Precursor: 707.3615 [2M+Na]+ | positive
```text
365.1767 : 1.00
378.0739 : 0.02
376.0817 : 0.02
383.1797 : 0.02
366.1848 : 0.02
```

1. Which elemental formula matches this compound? C16H24F2N4O2
2. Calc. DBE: 6
3. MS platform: Bruker timsTOF Pro 2
4. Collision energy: 40 eV
5. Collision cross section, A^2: 253.1
